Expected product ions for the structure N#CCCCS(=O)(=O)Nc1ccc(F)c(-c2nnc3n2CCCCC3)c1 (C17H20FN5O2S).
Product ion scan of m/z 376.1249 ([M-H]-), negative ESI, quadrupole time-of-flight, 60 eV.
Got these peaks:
m/z (Th): 117.0463 133.0201 135.0370 142.0407 143.0601 156.0576 157.0646 190.0661 197.0827 197.0900 199.0987 202.0638 221.0837 223.0991 225.1148 243.1060 245.1219
relative abundance: 13 3 43 32 12 3 3 4 17 5 2 4 2 44 59 73 100
ion: [C7H5N2-] - - - - - - - [C11H9N4-] - [C11H11N4-] - - [C13H11N4-] [C13H13N4-] [C13H12FN4-] [C13H14FN4-]
Ion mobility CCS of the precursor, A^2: 190.0
